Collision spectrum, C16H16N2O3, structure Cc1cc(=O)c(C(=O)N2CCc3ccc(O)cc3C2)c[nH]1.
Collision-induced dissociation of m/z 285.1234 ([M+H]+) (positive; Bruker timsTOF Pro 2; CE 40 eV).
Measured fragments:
136.0397 / 1000
150.0918 / 424
121.0653 / 369
92.0502 / 159
133.0653 / 124
80.0502 / 108
105.0704 / 107
108.0451 / 92
Ion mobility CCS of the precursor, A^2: 169.7
